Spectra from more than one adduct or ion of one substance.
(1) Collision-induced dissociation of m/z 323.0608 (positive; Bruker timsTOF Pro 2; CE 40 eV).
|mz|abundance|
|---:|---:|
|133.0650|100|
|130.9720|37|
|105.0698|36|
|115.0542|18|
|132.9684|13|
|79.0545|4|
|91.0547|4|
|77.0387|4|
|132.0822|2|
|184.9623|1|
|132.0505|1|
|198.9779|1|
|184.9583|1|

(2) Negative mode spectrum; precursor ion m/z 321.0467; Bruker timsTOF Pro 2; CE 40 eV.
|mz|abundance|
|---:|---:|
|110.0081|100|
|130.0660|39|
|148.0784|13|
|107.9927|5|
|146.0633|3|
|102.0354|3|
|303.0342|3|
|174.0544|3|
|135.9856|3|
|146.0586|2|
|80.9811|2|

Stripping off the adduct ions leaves 322.0535 from 323.0608 as [M+H]+; 322.0540 from 321.0467 as [M-H]-.
Formula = C15H15ClN2O2S
Fragments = from the [M-H]- precursor, 148.0784 C9H10NO-, 130.0660 C9H8N-, 110.0081 C5H4NS-, 107.9927 C5H2NS-
Smiles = O=C(NCc1ccc(Cl)s1)NC1c2ccccc2CC1O
